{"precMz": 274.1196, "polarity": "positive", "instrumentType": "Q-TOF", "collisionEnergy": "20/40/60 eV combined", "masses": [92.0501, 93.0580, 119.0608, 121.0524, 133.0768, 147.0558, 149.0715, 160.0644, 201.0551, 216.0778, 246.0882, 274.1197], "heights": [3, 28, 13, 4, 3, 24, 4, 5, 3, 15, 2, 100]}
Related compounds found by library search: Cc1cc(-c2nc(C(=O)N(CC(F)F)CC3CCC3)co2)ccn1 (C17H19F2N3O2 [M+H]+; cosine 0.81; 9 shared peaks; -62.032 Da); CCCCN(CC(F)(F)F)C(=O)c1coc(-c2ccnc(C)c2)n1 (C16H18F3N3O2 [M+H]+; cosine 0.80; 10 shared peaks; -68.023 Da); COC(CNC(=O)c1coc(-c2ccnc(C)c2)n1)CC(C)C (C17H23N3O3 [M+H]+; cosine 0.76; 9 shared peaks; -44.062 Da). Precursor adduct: [M+H]+. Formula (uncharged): C14H15N3O3. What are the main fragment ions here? 216.0778 C11H10N3O2+; 160.0644 C9H8N2O+; 147.0558 C8H7N2O+; 119.0608 C7H7N2+; 93.0580 C6H7N+. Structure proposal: Cc1cc(-c2nc(C(=O)N3CCC3CO)co2)ccn1. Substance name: {1-[2-(2-methylpyridin-4-yl)-1,3-oxazole-4-carbonyl]azetidin-2-yl}methanol.
